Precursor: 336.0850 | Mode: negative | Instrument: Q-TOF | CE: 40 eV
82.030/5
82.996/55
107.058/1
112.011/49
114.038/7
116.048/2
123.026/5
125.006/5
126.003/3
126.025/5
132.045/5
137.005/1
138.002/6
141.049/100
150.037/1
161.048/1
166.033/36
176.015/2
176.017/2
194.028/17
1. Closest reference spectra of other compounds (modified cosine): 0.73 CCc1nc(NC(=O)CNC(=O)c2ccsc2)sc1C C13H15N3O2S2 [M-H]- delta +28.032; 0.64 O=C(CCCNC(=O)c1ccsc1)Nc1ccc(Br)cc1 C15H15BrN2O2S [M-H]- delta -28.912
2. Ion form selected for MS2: [M-H]-
3. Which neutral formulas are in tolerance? C15H19N3O2S2 (+1.2 ppm), C10H11F4N7O2 (+3.7 ppm), C11H20Cl2F3N3O (-3.8 ppm), C13H16N5O4P (-5.1 ppm), C10H19F3NO6P (+6.1 ppm); 81 CHNOPSFCl formulas within 10 ppm
4. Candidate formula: C15H19N3O2S2
5. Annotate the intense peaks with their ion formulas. 141.049 C6H9N2S-; 112.011 C4H4N2S-; 82.996 C4H3S-
6. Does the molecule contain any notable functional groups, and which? amide, thiophene, thiazole
7. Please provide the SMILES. CCc1nc(NC(=O)CCCNC(=O)c2ccsc2)sc1C
